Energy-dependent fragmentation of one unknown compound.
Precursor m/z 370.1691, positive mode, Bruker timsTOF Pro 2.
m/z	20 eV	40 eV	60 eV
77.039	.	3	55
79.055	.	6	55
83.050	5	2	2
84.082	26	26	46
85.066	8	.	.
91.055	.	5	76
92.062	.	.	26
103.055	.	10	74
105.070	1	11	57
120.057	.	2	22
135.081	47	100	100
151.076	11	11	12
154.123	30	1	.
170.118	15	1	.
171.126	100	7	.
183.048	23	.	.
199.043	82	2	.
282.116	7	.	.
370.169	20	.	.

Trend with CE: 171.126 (C9H17NO2+) dominant early, 135.081 (C9H11O+) dominant late.
adduct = [M+H]+
fragments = 199.043 C9H11O3S+; 183.048 C9H11O2S+; 171.126 C9H17NO2+; 170.118 C9H16NO2+; 154.123 C9H16NO+; 151.076 C9H11O2+; 135.081 C9H11O+; 120.057 C8H8O+
formula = C18H27NO5S
name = 9-(4-methoxy-2,6-dimethylbenzenesulfonyl)-7,7-dimethyl-2,6-dioxa-9-azaspiro[4.5]decane
smiles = Cc1cc(OC)cc(C)c1S(=O)(=O)N1CC(C)(C)OC2(CCOC2)C1
